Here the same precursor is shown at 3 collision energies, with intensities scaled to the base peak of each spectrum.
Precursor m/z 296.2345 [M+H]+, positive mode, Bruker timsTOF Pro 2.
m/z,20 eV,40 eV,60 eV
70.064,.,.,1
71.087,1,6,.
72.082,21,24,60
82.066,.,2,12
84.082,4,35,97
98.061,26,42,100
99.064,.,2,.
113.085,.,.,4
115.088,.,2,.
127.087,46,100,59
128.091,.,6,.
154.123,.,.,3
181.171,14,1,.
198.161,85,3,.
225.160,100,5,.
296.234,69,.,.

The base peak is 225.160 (C12H21N2O2+) when the collision energy is low and 98.061 (C5H8NO+) when it is high.
Formula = C16H29N3O2
Smiles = CCC(CC)C(=O)N1CCC(NC(=O)N2CCCC2)CC1
Name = N-[1-(2-ethylbutanoyl)piperidin-4-yl]pyrrolidine-1-carboxamide
